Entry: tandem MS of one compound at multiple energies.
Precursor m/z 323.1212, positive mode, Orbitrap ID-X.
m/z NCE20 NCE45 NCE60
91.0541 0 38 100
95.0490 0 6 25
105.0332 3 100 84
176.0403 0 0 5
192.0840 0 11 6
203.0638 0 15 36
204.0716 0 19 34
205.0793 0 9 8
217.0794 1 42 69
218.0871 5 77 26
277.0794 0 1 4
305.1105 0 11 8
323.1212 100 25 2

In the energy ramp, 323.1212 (C19H19N2OS+) starts as the base peak and 91.0541 (C7H7+) ends as it.
Adduct	[M+H]+
Formula	C19H18N2OS
Smiles	c1cccc(C(=O)CSc2nc(C)c3c(c2C#N)CCCC3)c1
